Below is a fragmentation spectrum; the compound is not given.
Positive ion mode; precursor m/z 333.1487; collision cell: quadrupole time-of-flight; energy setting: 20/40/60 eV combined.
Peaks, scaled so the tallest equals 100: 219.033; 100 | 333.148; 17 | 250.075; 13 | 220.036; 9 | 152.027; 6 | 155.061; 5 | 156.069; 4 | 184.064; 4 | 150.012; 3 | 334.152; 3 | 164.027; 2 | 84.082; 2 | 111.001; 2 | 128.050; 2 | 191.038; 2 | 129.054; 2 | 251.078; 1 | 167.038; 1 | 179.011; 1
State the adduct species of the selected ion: [M+H]+
Neutral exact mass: 332.1404
PRECURSOR_FORMULA: C17H22ClN4O+
Which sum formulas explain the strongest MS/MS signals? 250.075 C12H13ClN3O+; 219.033 C11H8ClN2O+; 156.069 C10H8N2+
Annotate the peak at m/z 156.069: C10H8N2+
Proposed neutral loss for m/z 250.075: C5H9N
Substructure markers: 84.082 = tetrahydropyridinium (piperidine type)
Which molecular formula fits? C17H21ClN4O
rdbe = 9
Contained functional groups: amide; secondary amine; benzene ring; piperidine; pyrazole; aryl chloride
Which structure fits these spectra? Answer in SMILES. Cc1c(C(=O)N(C)C2CCNCC2)cnn1-c1ccccc1Cl
